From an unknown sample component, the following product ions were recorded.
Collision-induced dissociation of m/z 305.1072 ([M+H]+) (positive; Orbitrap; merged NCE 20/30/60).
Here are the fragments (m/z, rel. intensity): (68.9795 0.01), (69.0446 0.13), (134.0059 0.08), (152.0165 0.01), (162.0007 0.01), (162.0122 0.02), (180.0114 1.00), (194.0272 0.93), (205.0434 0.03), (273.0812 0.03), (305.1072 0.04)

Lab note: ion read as [M+H]+, so M = 305.1072 - 1.0073 = 304.0999 Da.
Elemental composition C14H16N4O2S (+1.7 ppm, RDBE 9), picked from 25 formulas within 5 ppm.
Annotated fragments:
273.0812 C13H13N4OS+, loss of methanol (CH4O)
194.0272 C9H8NO2S+, loss of C5H9N3
180.0114 C8H6NO2S+, loss of C6H11N3
134.0059 C7H4NS+, loss of C7H13N3O2
69.0446 C3H5N2+, loss of C11H12N2O2S
Explained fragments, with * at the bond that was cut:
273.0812 *C(=O)c1cc2cc(CNCCn3ccnc3)sc2[nH]1
194.0272 *Cc1cc2cc(C(=O)OC)[nH]c2s1
180.0114 *c1cc2cc(C(=O)OC)[nH]c2s1
134.0059 *Cc1cc2cc(*)[nH]c2s1
Match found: C14H16N4O2S / COC(=O)c1cc2cc(CNCCn3ccnc3)sc2[nH]1
